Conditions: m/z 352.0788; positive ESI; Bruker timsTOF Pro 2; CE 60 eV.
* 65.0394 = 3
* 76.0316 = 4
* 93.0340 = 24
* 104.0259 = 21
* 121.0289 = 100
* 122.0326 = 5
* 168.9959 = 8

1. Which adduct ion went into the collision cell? [M+H]+
2. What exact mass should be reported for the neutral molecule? 351.0711
3. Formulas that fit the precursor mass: C15H17N3O3S2 (+1.1 ppm), C8H14F4N5O4P (-1.2 ppm), C12H13N7O4S (-9.8 ppm); 108 CHNOPSFCl formulas within 10 ppm
4. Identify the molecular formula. C15H17N3O3S2
5. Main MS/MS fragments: 168.9959 C7H5O3S+, 76.0316 C6H4+
6. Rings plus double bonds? 9
7. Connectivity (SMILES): Cc1nsc(NC(=O)c2ccc(S(=O)(=O)C3CCCC3)cc2)n1
